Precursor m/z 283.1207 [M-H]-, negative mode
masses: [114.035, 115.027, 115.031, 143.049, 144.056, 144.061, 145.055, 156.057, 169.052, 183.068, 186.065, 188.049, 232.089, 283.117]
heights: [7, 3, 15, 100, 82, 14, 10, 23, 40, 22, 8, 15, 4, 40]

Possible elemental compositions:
C15H16N4O2 (+2.3 ppm), C11H21FO7 (+3.0 ppm), C15H24OS2 (+3.9 ppm), C9H18F2N4O4 (-5.8 ppm), C8H21FN6S2 (+9.4 ppm); 25 CHNOPSFCl formulas within 10 ppm
Assigned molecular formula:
C15H16N4O2
Interpreted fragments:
169.052 C9H5N4-; 144.056 C8H6N3-; 143.049 C10H7O-
2D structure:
O=C(c1cccc(-c2ncn[nH]2)c1)N1CCOCC12CC2
Instrument:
Bruker timsTOF Pro 2
Collision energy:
40 eV
CCS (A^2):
189.3
